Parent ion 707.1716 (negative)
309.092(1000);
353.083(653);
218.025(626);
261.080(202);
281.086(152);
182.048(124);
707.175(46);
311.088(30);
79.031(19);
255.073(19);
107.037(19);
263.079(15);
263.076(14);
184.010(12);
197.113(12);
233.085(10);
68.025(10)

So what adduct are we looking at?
[2M-H]-
What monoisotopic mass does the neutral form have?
354.0895
Candidate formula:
C15H16ClFN4O3
State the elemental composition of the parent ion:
C30H31Cl2F2N8O6-
Connectivity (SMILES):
c1cc(C(NC(=O)Cn2cc(C(=O)O)nn2)C(C)C)c(F)cc1Cl
Instrument:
Bruker timsTOF Pro 2
Energy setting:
20/40/60 eV combined
Collision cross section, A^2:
251.6
